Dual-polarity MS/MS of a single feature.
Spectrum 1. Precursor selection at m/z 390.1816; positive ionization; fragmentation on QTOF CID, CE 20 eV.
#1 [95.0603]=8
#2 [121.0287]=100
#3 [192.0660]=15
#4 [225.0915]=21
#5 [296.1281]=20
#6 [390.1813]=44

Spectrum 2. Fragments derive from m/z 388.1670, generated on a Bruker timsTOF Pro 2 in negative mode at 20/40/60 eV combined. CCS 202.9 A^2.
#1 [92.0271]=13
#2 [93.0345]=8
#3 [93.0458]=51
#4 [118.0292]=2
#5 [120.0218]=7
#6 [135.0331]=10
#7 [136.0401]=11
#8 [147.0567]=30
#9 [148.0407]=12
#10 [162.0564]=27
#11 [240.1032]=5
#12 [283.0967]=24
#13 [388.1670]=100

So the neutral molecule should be 389.1743 from 390.1816 as [M+H]+, 389.1743 from 388.1670 as [M-H]-.
{"formula": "C23H23N3O3", "fragments": "from the [M-H]- precursor, 283.0967 C15H13N3O3-; 162.0564 C9H8NO2-; 148.0407 C8H6NO2-; 147.0567 C8H7N2O-; 93.0458 C5H5N2-", "smiles": "CC(Oc1ccc(C(=O)NCCC(=O)Nc2cccnc2)cc1)c1ccccc1"}
